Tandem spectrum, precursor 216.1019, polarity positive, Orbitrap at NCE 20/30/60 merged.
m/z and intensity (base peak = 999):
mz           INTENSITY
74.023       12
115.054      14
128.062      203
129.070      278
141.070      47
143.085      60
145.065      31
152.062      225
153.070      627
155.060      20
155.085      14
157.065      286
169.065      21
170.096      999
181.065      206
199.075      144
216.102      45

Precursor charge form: [M+H]+. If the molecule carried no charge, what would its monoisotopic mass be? 215.0946. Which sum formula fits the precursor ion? C13H14NO2+. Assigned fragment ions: 199.075 C13H11O2+; 181.065 C13H9O+; 170.096 C12H12N+; 153.070 C12H9+; 152.062 C12H8+; 143.085 C11H11+; 129.070 C10H9+; 128.062 C10H8+. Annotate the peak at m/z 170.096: C12H12N+. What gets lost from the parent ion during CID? H3N (ammonia) to 199.075; CH2O2 (formic acid (or H2O + CO)) to 170.096. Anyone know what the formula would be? C13H13NO2. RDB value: 8. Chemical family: Benzenoids / Naphthalenes. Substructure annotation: carboxylic acid; primary amine; benzene ring. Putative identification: 3-(2-Naphthyl)-L-alanine. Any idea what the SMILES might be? NC(Cc1ccc2ccccc2c1)C(=O)O.
